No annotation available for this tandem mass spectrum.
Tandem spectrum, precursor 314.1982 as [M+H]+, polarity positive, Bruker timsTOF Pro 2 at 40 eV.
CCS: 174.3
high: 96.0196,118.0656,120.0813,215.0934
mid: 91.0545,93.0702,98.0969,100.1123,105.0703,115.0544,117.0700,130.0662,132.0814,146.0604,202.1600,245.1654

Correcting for [M+H]+, the parent compound comes out at 314.1982 - 1.0073 = 313.1909 Da.
Against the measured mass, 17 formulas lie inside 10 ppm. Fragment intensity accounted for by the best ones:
C14H24FN5O2 -1.5 ppm, 84%
C17H23N5O +2.1 ppm, 100%
C15H28N3O2P -3.2 ppm, 82%
Fragment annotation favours C17H23N5O, with a +2.1 ppm error and RDBE of 9.
Formulas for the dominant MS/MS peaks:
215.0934 C11H11N4O+, loss of C6H13N
146.0604 C9H8NO+, loss of C8H16N4
120.0813 C8H10N+, loss of C9H14N4O
118.0656 C8H8N+, loss of C9H16N4O
105.0703 C8H9+, loss of C9H15N5O
98.0969 C6H12N+, loss of C11H12N4O
96.0196 C3H2N3O+, loss of C14H22N2
The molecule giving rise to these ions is O=C(NCc1ccccc1CN1CCCCCC1)c1c[nH]nn1 (C17H23N5O).
